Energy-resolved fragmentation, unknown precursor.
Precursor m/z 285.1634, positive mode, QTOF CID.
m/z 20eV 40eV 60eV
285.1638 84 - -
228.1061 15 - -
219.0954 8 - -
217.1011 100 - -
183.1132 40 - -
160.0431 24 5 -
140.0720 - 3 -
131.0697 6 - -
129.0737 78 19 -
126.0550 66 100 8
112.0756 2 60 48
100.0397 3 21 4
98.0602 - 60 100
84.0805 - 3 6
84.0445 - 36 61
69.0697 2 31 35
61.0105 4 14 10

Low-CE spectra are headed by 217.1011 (C9H17N2O2S+); high-CE spectra are headed by 98.0602 (C5H8NO+).
What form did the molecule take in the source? [M+H]+
Which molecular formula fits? C14H24N2O2S
Identify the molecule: N-[2-(cyclopentylsulfanyl)ethyl]-1-ethyl-5-oxopyrrolidine-3-carboxamide
Annotation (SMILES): CCN1CC(C(=O)NCCSC2CCCC2)CC1=O
